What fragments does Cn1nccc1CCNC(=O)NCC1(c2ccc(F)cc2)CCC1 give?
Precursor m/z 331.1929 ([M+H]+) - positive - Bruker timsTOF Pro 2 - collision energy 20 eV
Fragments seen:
HIGH (> 30 %): 109.076 [C6H9N2+] / 126.103 [C6H12N3+] / 331.194 [C18H24FN4O+]. MID (5–30 %): 152.082 [C7H10N3O+] / 163.092 [C11H12F+] / 180.119 [C11H15FN+]. LOW (≤ 5 %): 109.045 [C7H6F+] / 223.125 [C12H16FN2O+].
CCS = 172.8
